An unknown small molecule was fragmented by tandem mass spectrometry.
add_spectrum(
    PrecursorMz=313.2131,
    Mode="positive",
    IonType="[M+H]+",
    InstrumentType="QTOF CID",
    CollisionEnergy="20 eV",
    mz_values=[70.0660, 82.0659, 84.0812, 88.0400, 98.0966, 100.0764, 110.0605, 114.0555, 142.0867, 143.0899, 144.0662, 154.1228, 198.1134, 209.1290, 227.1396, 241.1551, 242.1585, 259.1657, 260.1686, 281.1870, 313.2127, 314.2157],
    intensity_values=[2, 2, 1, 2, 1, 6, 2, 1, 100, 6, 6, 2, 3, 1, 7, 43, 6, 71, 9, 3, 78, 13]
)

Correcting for [M+H]+, the parent compound comes out at 313.2131 - 1.0073 = 312.2058 Da.
17 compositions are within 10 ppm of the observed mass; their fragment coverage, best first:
C16H28N2O4 +2.9 ppm, 88%
C14H30F2N2OS +3.6 ppm, 52%
C9H28N8O2S +0.7 ppm, 51%
C10H29N6O3P +6.2 ppm, 48%
For C16H28N2O4, m/z 142.0867 corresponds to C7H12NO2+; C14H30F2N2OS offers no such fragment.
C16H28N2O4 accounts for the largest share of fragment intensity and is selected (+2.9 ppm, RDBE 4).
Fragment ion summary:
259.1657 C12H23N2O4+, loss of C4H6
241.1551 C12H21N2O3+, loss of C4H8O
227.1396 C11H19N2O3+, loss of C5H10O
198.1134 C10H16NO3+, loss of C6H13NO
144.0662 C6H10NO3+, loss of C10H19NO
142.0867 C7H12NO2+, loss of C9H17NO2
100.0764 C5H10NO+, loss of C11H19NO3; methylene-morpholinium
Matched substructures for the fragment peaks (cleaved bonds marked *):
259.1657 *OCC1CN(C(=O)N2CCC(OC)CC2)CCO1
241.1551 *CC1CN(C(=O)N2CCC(OC)CC2)CCO1
227.1396 *C1CN(C(=O)N2CCC(OC)CC2)CCO1
198.1134 *C(=O)N1CCOC(COCC2CC2)C1
Verdict: N1(C(=O)N2CCOC(COCC3CC3)C2)CCC(OC)CC1 (formula C16H28N2O4).
